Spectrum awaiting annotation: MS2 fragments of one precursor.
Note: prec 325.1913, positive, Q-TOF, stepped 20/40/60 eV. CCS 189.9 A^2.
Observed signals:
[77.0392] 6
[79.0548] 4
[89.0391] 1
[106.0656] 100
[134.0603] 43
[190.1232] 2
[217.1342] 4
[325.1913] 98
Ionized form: [M+H]+. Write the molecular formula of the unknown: C20H24N2O2. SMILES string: COc1ccc(C2CCN(Cc3ccc(C(N)=O)cc3)CC2)cc1.
